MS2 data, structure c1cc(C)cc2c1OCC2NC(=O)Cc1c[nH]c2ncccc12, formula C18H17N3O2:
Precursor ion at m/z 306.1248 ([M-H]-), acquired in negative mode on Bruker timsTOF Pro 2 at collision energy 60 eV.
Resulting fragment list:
105.035 9
106.042 13
107.051 100
117.045 20
119.050 6
120.057 9
121.066 96
129.046 68
131.050 6
131.061 19
132.047 20
133.065 5
141.045 11
143.061 19
232.064 18
247.088 95
CCS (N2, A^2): 171.5
